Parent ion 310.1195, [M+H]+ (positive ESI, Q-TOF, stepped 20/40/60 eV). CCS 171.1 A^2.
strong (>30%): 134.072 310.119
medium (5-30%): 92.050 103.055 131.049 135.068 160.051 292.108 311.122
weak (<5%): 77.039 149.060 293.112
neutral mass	309.1113
fragments	292.108 C17H14N3O2+; 160.051 C8H6N3O+; 149.060 C9H9O2+; 134.072 C7H8N3+; 131.049 C9H7O+; 103.055 C8H7+; 77.039 C6H5+
diagnostic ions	77.039 = phenyl
formula	C17H15N3O3
rdbe	12
groups	carboxylic acid; amide; benzene ring; imidazole
smiles	O=C(CCc1ccccc1C(=O)O)Nc1nc2ccccc2[nH]1
name	2-{2-[(1H-1,3-benzodiazol-2-yl)carbamoyl]ethyl}benzoic acid
